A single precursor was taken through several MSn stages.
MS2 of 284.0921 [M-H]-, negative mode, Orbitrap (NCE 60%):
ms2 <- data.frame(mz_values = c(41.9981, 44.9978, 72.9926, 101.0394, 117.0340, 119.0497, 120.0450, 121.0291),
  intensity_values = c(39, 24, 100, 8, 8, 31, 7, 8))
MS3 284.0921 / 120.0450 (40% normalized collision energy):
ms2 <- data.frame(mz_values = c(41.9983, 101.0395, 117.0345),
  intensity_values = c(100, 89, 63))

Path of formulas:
C16H14NO4-, minus C9H8O3 gives C7H6NO-
formula: C16H15NO4
class: Benzoic acids and derivatives
smiles: O=C(NC(c1ccccc1)C(O)C(=O)O)c1ccccc1
